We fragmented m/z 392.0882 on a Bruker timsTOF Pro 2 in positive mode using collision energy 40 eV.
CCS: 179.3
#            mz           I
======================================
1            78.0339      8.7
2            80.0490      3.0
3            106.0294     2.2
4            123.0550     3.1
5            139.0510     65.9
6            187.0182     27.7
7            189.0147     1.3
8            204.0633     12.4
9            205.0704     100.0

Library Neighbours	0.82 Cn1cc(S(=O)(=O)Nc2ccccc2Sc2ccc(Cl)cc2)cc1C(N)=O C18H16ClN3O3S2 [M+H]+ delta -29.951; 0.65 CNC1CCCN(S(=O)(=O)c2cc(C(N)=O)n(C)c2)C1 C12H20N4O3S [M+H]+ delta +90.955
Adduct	[M+H]+
Formula	C18H15F2N3O3S
Fragments	204.0633 C12H8F2N+, 123.0550 C6H7N2O+, 78.0339 C5H4N+
Groups	amide; aniline nitrogen; sulfonamide; benzene ring; aryl fluoride
Smiles	Cn1cc(S(=O)(=O)Nc2ccc(F)cc2-c2ccc(F)cc2)cc1C(N)=O
Name	4-({4',5-difluoro-[1,1'-biphenyl]-2-yl}sulfamoyl)-1-methyl-1H-pyrrole-2-carboxamide
